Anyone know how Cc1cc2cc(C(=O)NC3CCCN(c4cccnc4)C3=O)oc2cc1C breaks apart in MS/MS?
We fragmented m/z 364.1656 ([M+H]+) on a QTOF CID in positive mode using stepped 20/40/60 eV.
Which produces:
```
105.0459  3% = C6H5N2+
115.0550  3% = C9H7+
117.0708  9% = C9H9+
147.0926  37% = C9H11N2+
173.0606  43% = C11H9O2+
191.1058  2%
218.0930  3% = C11H12N3O2+
346.1557  3% = C21H20N3O2+
364.1675  100% = C21H22N3O3+
```
